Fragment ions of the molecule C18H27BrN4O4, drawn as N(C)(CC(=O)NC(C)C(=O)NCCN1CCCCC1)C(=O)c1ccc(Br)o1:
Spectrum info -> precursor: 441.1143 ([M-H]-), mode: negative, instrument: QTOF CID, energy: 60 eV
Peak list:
major (over 30%) at m/z 78.919, 113.037.
moderate (5 to 30%) at m/z 136.040.
